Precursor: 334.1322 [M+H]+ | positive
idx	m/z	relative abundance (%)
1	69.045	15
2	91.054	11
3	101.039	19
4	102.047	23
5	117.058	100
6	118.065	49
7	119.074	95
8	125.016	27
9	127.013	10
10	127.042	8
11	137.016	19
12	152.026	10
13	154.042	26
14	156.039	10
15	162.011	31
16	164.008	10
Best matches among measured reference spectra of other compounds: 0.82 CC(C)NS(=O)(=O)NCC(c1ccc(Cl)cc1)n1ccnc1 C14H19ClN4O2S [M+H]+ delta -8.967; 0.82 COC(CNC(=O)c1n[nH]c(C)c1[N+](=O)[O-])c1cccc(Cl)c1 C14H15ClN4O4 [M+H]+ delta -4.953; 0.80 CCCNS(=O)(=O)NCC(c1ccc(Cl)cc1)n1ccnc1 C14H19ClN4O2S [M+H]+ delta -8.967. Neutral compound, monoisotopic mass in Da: 333.1244. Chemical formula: C17H20ClN3O2. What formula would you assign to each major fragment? 119.074 C8H9N+, 118.065 C8H8N+, 117.058 C8H7N+. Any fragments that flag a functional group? 125.016 = chlorobenzyl, 91.054 = benzyl/tropylium. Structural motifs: amide, alcohol, benzene ring, imidazole, aryl chloride. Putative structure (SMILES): O=C(CC1(O)CCC1)NCC(c1ccc(Cl)cc1)n1ccnc1. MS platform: Bruker timsTOF Pro 2. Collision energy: 60 eV. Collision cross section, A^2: 181.6.
